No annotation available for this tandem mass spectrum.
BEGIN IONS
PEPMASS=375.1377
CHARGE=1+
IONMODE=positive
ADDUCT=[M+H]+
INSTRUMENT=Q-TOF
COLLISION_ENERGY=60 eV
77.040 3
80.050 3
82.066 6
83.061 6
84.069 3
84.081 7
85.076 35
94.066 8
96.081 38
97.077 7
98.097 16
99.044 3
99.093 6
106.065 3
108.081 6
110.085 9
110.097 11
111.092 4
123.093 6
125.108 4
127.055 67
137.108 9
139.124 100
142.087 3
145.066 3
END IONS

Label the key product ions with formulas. 139.124 C8H15N2+, 127.055 C10H7+, 98.097 C6H12N+, 96.081 C6H10N+, 85.076 C4H9N2+. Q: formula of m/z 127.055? C10H7+. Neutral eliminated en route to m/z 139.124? C11H8O4S. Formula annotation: C19H22N2O4S. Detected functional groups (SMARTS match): carboxylic acid, tertiary amine, sulfonamide, benzene ring, piperazine. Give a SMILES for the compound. O=C(O)C(C1CC1)N1CCN(S(=O)(=O)c2ccc3ccccc3c2)CC1.
